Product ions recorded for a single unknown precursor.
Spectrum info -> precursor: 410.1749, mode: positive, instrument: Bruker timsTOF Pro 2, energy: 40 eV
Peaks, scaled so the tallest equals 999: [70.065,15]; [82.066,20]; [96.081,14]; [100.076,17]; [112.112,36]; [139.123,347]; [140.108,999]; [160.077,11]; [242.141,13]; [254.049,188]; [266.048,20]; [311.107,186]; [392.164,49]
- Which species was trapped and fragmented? [M+H]+
- Empirical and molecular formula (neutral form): C19H27N3O5S
- Give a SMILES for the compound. CC(CNC(=O)c1ccc(S(=O)(=O)CC(=O)N(C)C)cc1)N1CCCCC1=O
